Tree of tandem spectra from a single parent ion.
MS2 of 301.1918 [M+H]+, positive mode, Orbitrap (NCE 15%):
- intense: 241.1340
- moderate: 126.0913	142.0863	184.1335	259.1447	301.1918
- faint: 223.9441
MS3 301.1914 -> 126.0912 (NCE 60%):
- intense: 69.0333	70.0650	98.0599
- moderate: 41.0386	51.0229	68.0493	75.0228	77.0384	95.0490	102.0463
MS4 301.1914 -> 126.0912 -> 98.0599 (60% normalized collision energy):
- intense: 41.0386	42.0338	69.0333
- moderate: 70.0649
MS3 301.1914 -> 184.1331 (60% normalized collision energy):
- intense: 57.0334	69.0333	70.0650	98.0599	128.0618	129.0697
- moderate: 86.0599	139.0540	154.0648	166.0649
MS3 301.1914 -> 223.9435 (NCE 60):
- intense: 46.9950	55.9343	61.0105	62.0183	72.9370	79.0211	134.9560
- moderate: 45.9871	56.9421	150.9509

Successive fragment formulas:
C18H25N2O2+ -(C11H13NO)-> C7H12NO+ -(C2H4)-> C5H8NO+
C18H25N2O2+ -(C8H7N)-> C10H18NO2+
Formula: C18H24N2O2
Smiles: CC(C)OCCCN1C(=O)CCC1c1c[nH]c2ccccc12
